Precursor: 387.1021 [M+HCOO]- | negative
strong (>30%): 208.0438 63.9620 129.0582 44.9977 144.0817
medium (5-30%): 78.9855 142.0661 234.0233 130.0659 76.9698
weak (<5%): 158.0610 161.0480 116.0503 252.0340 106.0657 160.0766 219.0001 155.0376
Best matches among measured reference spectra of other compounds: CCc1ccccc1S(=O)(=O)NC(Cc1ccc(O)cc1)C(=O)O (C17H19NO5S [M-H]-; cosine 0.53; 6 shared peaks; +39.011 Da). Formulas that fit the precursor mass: C18H18N2O3S (+0.2 ppm), C10H20ClFN6O2S (-0.6 ppm), C15H16F2N2O5 (+3.4 ppm); 44 CHNOPSFCl formulas within 5 ppm. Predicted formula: C18H18N2O3S. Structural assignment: Cc1ccc(NC(=O)CS(=O)(=O)c2cn(C)c3ccccc23)cc1. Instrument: Orbitrap ID-X. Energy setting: NCE 60.
